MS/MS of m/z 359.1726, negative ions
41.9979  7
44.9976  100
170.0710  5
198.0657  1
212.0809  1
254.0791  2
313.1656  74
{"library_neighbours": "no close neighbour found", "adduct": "[M+HCOO]-", "formula": "C17H22N4O2", "rdbe": "9", "smiles": "CCC(C)C(CO)NC(=O)c1cccc(Nc2ncccn2)c1", "instrument": "Orbitrap ID-X", "collision_energy": "merged NCE 15/20/60"}
